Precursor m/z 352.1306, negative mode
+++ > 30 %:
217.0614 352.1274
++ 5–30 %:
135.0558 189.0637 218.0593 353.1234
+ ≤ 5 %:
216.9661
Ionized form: [M-H]-
Possible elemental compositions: C19H19N3O4 (+0.9 ppm), C13H25Cl2N5O2 (-1.9 ppm), C10H24N7O3PS (-5.7 ppm), C9H22F3N5O4S (+9.7 ppm); 68 CHNOPSFCl formulas within 10 ppm
Empirical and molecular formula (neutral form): C19H19N3O4
Peak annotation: 217.0614 C11H9N2O3-, 135.0558 C7H7N2O-
Structure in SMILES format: COc1cccc(N2CC(C(=O)Nc3ccc(C(N)=O)cc3)CC2=O)c1
Instrument: Bruker timsTOF Pro 2
Energy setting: 20 eV
CCS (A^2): 199.9
